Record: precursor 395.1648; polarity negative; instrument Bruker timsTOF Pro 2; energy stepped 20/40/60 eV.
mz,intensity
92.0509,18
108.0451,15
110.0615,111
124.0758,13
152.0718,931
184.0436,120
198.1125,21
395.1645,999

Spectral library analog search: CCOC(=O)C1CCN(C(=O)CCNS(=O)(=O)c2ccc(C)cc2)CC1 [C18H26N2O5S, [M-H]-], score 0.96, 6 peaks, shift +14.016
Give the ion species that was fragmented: [M-H]-
Neutral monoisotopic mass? 396.1719
Possible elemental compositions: C19H28N2O5S (+0.5 ppm), C16H29FN2O6S (-2.4 ppm), C13H26F2N8S2 (+7.8 ppm), C20H26F2N2O2S (+9.5 ppm); 112 CHNOPSFCl formulas within 10 ppm
Molecular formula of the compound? C19H28N2O5S
Equivalents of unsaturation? 7
Structure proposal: CCOC(=O)C1CCN(C(=O)CCNS(=O)(=O)c2cc(C)ccc2C)CC1
